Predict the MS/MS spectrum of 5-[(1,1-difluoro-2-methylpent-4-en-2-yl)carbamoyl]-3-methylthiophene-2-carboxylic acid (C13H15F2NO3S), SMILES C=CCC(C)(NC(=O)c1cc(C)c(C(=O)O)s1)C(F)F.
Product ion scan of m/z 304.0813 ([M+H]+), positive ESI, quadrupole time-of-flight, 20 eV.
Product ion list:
(304.082, 85) C13H16F2NO3S+,(284.076, 4) C13H15FNO3S+,(186.023, 59) C7H8NO3S+,(168.996, 100) C7H5O3S+,(143.017, 4),(125.006, 3),(119.067, 11) C6H9F2+,(99.061, 4) C6H8F+,(99.027, 2)
